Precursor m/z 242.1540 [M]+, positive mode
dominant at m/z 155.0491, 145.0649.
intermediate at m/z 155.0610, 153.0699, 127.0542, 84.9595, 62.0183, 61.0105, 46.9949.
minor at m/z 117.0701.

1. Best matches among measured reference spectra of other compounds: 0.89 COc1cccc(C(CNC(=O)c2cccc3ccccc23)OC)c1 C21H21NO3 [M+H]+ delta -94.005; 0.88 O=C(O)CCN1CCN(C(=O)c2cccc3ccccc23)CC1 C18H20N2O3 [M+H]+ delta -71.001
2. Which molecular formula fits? C16H20NO+
3. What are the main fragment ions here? 155.0491 C11H7O+; 153.0699 C12H9+; 127.0542 C10H7+
4. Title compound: beta-NETA
5. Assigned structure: C(CC(=O)c1ccc2ccccc2c1)[N+](C)(C)C
6. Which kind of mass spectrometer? Orbitrap ID-X
7. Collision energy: NCE 60%
